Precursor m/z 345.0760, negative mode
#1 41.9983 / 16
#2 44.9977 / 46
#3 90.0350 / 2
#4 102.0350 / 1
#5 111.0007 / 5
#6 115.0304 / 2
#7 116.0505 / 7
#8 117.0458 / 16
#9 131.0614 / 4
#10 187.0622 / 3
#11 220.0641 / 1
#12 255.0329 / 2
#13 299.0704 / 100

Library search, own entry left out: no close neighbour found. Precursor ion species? [M+HCOO]-. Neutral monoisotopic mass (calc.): 300.0778. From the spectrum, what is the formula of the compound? C15H13ClN4O. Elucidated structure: Cn1nnc2cc(CNC(=O)c3cccc(Cl)c3)ccc21. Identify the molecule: 3-CHLORO-N-[(1-METHYL-1H-1,2,3-BENZOTRIAZOL-5-YL)METHYL]BENZAMIDE. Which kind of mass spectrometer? Orbitrap ID-X, MSn scans merged into one pseudo-MS2. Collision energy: merged NCE 15/20/40/60.
